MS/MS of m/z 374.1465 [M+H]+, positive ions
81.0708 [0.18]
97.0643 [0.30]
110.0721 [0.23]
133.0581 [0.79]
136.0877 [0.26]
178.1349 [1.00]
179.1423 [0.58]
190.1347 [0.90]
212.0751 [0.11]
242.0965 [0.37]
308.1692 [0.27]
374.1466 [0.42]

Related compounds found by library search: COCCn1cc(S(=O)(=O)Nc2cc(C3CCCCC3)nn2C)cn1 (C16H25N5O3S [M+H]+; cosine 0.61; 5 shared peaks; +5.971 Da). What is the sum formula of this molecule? C15H21F2N5O2S. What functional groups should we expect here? sulfonamide, pyrazole. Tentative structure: O=S(=O)(Nc1cc(C2CCCCCC2)[nH]n1)c1cnn(CC(F)F)c1. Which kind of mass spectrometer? Bruker timsTOF Pro 2. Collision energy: 40 eV. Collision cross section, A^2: 192.9.
